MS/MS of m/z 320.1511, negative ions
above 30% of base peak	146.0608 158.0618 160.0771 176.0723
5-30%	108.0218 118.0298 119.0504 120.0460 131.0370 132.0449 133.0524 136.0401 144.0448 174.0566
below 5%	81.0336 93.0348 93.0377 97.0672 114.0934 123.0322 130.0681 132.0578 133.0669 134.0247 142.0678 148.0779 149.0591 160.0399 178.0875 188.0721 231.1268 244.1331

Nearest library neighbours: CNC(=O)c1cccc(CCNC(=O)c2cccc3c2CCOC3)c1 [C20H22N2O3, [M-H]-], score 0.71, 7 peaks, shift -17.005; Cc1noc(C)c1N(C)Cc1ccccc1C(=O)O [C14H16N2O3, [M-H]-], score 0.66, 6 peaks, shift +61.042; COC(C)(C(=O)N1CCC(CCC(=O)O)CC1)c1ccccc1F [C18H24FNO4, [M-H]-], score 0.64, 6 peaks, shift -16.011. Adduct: [M-H]-. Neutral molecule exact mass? 321.1576. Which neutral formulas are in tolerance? C17H23NO5 (+2.3 ppm), C15H20FN5O2 (-5.4 ppm), C12H23F4NO4 (+6.4 ppm); 25 CHNOPSFCl formulas within 10 ppm. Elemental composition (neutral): C17H23NO5. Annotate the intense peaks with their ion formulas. 176.0723 C10H10NO2-; 174.0566 C10H8NO2-; 160.0771 C10H10NO-; 158.0618 C10H8NO-; 146.0608 C9H8NO-. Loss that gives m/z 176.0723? C7H12O3. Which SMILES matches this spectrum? CC(C)(CC(=O)O)CC(=O)NCc1ccc2c(c1)OCCCO2. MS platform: Bruker timsTOF Pro 2. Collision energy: 60 eV. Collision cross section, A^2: 175.4.
